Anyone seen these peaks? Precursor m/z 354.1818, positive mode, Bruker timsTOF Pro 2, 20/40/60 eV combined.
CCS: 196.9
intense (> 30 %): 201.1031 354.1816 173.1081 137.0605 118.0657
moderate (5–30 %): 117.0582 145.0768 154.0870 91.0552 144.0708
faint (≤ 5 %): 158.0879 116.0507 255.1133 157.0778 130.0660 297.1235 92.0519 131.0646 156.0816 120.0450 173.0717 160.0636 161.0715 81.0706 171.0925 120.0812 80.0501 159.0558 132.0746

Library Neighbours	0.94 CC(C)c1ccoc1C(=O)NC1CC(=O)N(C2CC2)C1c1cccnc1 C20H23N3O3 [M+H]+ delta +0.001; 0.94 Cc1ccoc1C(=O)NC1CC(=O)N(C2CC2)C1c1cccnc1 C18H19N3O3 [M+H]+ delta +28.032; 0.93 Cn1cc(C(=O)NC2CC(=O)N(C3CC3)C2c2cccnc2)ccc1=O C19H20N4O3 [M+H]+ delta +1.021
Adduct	[M+H]+
Formula	C20H23N3O3
Fragments	201.1031 C12H13N2O+; 173.1081 C11H13N2+; 154.0870 C8H12NO2+; 145.0768 C9H9N2+; 137.0605 C8H9O2+; 118.0657 C8H8N+; 117.0582 C8H7N+; 91.0552 C7H7+
Rdbe	11
Groups	amide; lactam; pyridine; furan
Smiles	CCc1oc(C(=O)NC2CC(=O)N(C3CC3)C2c2cccnc2)cc1C
